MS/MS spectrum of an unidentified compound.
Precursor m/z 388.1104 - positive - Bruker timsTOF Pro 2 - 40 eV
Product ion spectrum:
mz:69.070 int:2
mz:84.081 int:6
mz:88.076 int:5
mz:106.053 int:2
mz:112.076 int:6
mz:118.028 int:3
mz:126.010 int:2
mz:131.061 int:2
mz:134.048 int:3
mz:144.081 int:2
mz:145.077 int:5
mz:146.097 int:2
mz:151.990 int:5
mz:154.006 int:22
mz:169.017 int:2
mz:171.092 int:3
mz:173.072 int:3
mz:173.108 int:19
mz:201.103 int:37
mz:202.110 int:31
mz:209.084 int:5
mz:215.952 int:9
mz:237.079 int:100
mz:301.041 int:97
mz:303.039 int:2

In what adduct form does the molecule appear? [M+H]+
Candidate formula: C16H22ClN3O4S
Report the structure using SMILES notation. COC1CN(S(=O)(=O)Nc2ccc(C(=O)N3CCCCC3)c(Cl)c2)C1
Common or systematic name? N-[3-chloro-4-(piperidine-1-carbonyl)phenyl]-3-methoxyazetidine-1-sulfonamide
